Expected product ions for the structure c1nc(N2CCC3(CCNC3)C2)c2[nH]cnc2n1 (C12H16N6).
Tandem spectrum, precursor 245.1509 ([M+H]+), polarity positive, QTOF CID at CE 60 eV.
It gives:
- {67.029, 4}
- {82.064, 4} C5H8N+
- {92.025, 24}
- {94.040, 17}
- {119.036, 100} C5H3N4+
- {121.051, 23} C5H5N4+
- {136.062, 8} C5H6N5+
- {148.062, 47} C6H6N5+
